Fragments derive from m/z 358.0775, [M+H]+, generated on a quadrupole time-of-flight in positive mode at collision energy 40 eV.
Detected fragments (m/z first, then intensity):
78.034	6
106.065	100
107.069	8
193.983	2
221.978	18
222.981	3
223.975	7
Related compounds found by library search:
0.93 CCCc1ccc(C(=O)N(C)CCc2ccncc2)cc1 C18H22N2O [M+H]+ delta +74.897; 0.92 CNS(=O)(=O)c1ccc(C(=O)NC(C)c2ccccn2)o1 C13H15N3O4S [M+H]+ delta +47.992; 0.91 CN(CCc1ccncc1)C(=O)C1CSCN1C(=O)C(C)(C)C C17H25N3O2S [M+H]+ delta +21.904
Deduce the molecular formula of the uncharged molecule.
C18H16ClN3OS
Write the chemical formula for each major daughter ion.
221.978 C10H5ClNOS+, 106.065 C7H8N+, 78.034 C5H4N+
Structure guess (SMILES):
c1cc(-c2nc(C(=O)N(C)CCc3ccccn3)cs2)ccc1Cl
Substance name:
2-(4-chlorophenyl)-N-methyl-N-[2-(pyridin-2-yl)ethyl]-1,3-thiazole-4-carboxamide
